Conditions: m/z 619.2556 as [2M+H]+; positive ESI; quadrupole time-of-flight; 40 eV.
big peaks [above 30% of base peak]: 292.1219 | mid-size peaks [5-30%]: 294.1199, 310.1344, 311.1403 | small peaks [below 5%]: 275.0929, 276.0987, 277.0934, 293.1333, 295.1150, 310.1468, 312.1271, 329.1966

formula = C15H20ClN3O2
smiles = CCNc1ccc(Cl)cc1NC(=O)C1CCCCC(=O)N1
